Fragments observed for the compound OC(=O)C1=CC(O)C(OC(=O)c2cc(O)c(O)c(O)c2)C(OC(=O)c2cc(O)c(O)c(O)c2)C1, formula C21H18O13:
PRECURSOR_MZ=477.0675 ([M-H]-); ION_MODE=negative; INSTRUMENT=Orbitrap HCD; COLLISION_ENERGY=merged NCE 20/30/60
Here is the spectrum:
93.0344 [6], 124.0165 [4], 125.0242 [69], 137.0244 [4], 168.0063 [4], 169.0140 [100], 325.0545 [4], 477.0647 [8]
